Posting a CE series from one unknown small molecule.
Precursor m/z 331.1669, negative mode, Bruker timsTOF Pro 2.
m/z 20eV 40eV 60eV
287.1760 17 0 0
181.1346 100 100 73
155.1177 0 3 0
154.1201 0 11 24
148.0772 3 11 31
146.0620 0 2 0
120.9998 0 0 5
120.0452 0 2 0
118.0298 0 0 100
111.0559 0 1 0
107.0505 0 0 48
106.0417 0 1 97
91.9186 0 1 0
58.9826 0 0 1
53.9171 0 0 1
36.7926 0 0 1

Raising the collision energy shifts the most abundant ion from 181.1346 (C10H17N2O-) to 118.0298 (C7H4NO-).
Adduct	[M-H]-
Fragments	287.1760 C17H23N2O2-, 181.1346 C10H17N2O-, 148.0772 C9H10NO-, 118.0298 C7H4NO-, 107.0505 C7H7O-, 106.0417 C7H6O-
Formula	C18H24N2O4
Smiles	CC1CCN(CC(=O)N2CCOc3ccccc3C2C(=O)O)CC1
